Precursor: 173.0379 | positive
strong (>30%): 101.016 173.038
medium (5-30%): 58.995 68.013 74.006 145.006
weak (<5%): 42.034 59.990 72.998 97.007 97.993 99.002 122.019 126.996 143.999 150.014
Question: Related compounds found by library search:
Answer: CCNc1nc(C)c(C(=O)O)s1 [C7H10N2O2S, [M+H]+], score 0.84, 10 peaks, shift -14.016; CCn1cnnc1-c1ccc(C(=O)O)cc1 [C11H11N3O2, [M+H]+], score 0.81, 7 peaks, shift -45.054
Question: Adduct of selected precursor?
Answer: [M+H]+
Question: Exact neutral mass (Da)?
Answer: 172.0306
Question: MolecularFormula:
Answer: C6H8N2O2S
Question: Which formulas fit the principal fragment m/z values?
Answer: 145.006 C4H5N2O2S+; 101.016 C3H5N2S+; 97.993 C3H2N2S+
Question: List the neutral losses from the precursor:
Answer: C2H4 (ethylene) to 145.006
Question: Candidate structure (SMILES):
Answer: CCNc1ncc(C(=O)O)s1
Question: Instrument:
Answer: Orbitrap ID-X
Question: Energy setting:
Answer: NCE 20/45/60 merged
